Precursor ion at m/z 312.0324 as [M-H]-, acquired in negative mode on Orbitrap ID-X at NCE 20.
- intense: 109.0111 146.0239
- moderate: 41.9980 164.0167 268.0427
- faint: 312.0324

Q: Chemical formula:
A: C16H11NO4S
Q: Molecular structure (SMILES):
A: O=C(O)c1ccccc1SCN1C(=O)c2ccccc2C1=O
